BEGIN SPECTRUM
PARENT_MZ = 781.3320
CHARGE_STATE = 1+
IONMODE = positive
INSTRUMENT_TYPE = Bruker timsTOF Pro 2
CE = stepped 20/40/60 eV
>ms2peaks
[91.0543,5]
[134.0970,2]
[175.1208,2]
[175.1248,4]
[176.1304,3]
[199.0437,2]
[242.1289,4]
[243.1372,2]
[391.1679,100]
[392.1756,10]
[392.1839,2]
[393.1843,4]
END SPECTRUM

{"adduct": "[2M+H]+", "formula": "C20H26N2O4S", "precursor_ion": "C40H53N4O8S2+", "fragments": "91.0543 C7H7+", "smiles": "COc1cc(S(=O)(=O)N2CCN(Cc3ccccc3)CC2)c(OC)cc1C"}
